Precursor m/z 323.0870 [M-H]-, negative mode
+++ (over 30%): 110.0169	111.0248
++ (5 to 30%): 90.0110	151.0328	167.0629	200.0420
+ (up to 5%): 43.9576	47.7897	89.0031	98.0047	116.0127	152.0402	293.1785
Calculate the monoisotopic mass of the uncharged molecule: 324.0944. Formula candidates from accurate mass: C15H17FN2O3S (-0.4 ppm), C12H16ClF3N4O (-6.8 ppm), C12H18ClF5O2 (+8.4 ppm); 73 CHNOPSFCl formulas within 10 ppm. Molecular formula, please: C15H17FN2O3S. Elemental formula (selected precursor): C15H16FN2O3S-. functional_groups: amide; phenol; alcohol; benzene ring; thiazole; aryl fluoride. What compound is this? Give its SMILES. CC(C)c1nc(C(CO)NC(=O)c2ccc(O)c(F)c2)cs1. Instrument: Bruker timsTOF Pro 2. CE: 60 eV. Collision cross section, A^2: 194.0.
